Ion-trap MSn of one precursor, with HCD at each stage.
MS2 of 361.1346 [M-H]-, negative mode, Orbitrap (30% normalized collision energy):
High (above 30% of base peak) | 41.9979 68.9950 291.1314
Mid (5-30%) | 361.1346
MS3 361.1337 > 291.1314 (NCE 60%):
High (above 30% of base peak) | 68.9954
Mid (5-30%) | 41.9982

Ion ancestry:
C14H19F6N2O2- -(CHF3)-> C13H18F3N2O2-
Question: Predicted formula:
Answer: C14H20F6N2O2
Question: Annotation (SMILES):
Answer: CC1(C)CC(NC(=O)C(F)(F)F)CC(C)(CNC(=O)C(F)(F)F)C1
Question: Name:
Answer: 2,2,2-trifluoro-N-({1,3,3-trimethyl-5-[(trifluoroacetyl)amino]cyclohexyl}methyl)acetamide
